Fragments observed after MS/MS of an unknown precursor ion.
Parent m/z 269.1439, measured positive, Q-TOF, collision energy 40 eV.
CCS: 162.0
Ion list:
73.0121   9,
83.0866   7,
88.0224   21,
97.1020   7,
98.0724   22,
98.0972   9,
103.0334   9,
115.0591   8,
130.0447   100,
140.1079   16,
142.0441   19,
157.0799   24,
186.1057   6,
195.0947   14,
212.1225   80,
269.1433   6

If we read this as [M+H]+, the neutral should be 269.1439 - 1.0073 = 268.1366 Da.
How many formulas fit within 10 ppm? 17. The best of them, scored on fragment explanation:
C9H21FN4O2S -1.1 ppm, 86%
C10H25N2O2PS -3.0 ppm, 91%
C12H20N4OS +3.1 ppm, 95%
C11H25ClN2OS -3.7 ppm, 73%
C9H18F2N4O3 +7.2 ppm, 58%
C12H20N4OS explains the most fragment signal, so it is taken as the formula (+3.1 ppm, 5 rings plus double bonds).
Here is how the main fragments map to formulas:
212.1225 C10H18N3S+, loss of C2H3NO
195.0947 C10H15N2S+, loss of C2H6N2O
142.0441 C5H8N3S+, loss of C7H13NO
140.1079 C8H14NO+, loss of C4H7N3S
130.0447 C4H8N3S+, loss of C8H13NO
Which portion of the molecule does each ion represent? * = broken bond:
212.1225 *C(Nc1nc(CC)ns1)C(*)(CC)CC
142.0441 *C(*)Nc1nc(CC)ns1
140.1079 *C1C(=O)NCC1(CC)CC
130.0447 *Nc1nc(CC)ns1
Structure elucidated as CCc1nsc(NC2C(=O)NCC2(CC)CC)n1; its formula is C12H20N4OS.
